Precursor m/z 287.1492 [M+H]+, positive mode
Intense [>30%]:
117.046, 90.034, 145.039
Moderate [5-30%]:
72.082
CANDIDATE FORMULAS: C11H23FO7 (-3.0 ppm), C8H23FN6S2 (+3.3 ppm), C15H18N4O2 (-3.7 ppm), C8H23N4O5P (+4.6 ppm), C15H23FO2S (+5.7 ppm); 24 CHNOPSFCl formulas within 10 ppm
FORMULA: C15H18N4O2
SMILES: CC(NC(=O)c1ccc2cn[nH]c2c1)C(=O)N1CCCC1
INSTRUMENT: Bruker timsTOF Pro 2
COLLISION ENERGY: 60 eV
CCS: 168.8
